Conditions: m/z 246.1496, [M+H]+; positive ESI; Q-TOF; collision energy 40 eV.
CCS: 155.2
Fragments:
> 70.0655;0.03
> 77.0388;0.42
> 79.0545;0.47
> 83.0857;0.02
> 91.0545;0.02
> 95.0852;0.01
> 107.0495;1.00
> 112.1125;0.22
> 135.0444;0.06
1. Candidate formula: C15H19NO2
2. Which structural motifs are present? amide, phenol, benzene ring, piperidine
3. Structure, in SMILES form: C=CC1CCN(C(=O)Cc2ccccc2O)CC1
